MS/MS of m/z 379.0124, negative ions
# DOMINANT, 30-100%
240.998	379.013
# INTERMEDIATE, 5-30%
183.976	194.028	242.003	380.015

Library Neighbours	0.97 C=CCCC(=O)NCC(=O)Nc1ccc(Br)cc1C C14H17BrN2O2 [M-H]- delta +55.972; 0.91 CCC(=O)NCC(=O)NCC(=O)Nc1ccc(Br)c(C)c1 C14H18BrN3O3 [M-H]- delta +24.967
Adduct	[M-H]-
Formula	C16H17BrN2O2S
Fragments	240.998 C9H10BrN2O-; 194.028 C9H8NO2S-; 183.976 C7H7BrN-
Smiles	Cc1cc(Br)ccc1NC(=O)CNC(=O)CCc1ccsc1
Instrument	Bruker timsTOF Pro 2
Collision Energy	20 eV
Ccs	187.5
